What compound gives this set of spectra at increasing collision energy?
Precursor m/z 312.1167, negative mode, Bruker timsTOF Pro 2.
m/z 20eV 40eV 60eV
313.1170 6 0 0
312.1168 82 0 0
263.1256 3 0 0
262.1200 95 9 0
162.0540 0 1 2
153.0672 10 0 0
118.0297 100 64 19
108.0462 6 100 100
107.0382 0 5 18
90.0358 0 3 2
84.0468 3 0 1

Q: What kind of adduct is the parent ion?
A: [M-H]-
Q: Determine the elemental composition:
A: C14H17F2N3O3
Q: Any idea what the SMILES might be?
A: CC(C(=O)Nc1ccc(OC(F)F)cc1)N1CCNC(=O)C1
